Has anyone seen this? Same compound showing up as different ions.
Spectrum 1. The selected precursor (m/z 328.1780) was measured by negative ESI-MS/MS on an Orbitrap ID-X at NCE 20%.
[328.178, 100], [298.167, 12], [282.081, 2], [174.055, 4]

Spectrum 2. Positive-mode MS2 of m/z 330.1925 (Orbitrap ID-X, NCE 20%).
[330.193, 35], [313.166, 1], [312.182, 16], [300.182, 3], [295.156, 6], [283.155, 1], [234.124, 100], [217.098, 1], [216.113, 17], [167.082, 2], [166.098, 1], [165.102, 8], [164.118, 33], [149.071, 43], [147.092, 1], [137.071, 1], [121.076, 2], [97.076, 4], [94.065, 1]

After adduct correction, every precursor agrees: 329.1853 from 328.1780 as [M-H]-, 329.1852 from 330.1925 as [M+H]+.
formula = C17H23N5O2
fragments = from the [M-H]- precursor, 298.167 C16H20N5O-; 174.055 C10H8NO2-
smiles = Cc1c(C2OCCC2NC(=O)c2ccnc(N(C)C)c2)cnn1C
